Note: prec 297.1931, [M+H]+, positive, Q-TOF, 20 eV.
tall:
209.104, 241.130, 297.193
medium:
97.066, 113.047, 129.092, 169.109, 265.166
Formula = C14H24N4O3
Smiles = COCCC1(NC(=O)c2ncn(C(C)(C)C)n2)CCOC1
